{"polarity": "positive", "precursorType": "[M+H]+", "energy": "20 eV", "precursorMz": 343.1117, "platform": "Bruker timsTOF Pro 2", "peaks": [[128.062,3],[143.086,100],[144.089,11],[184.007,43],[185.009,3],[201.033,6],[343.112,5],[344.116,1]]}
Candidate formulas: C18H18N2O3S (+1.8 ppm), C23H15FO2 (-3.5 ppm), C12H19N6O2PS (+4.8 ppm), C9H23N6O2PS2 (-5.1 ppm); 87 CHNOPSFCl formulas within 10 ppm
Based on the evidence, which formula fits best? C18H18N2O3S
Main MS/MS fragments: 184.007 C7H6NO3S+, 143.086 C11H11+, 128.062 C10H8+
Identified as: N-{1H,1aH,2H,3H,7bH-cyclopropa[a]naphthalen-1-yl}-4-sulfamoylbenzamide
Inferred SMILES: NS(=O)(=O)c1ccc(C(=O)NC2C3CCc4ccccc4C32)cc1
